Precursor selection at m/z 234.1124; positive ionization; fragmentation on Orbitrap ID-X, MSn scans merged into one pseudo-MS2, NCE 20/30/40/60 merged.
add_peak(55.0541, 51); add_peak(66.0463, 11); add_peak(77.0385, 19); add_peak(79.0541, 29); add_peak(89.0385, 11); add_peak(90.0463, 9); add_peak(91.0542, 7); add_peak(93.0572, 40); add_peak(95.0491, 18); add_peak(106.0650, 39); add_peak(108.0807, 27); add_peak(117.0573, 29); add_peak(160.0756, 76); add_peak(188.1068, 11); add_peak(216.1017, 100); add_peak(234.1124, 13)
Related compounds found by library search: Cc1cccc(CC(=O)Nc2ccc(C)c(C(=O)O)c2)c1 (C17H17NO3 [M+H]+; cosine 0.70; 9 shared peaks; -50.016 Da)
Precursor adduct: [M+H]+
Composition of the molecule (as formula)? C13H15NO3
Which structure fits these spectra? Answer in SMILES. Cc1ccc(NC(=O)C2CCC2)cc1C(=O)O
